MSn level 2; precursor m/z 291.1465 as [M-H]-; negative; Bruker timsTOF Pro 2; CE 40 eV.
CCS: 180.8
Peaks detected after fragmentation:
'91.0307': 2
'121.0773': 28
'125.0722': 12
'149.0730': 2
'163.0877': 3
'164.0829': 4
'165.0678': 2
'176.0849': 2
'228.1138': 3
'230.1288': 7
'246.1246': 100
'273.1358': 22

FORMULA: C14H20N4O3
SMILES: NC(=O)C1(O)CCCN(C(=O)c2[nH]nc3c2CCCC3)C1
NAME: 3-hydroxy-1-(4,5,6,7-tetrahydro-2H-indazole-3-carbonyl)piperidine-3-carboxamide
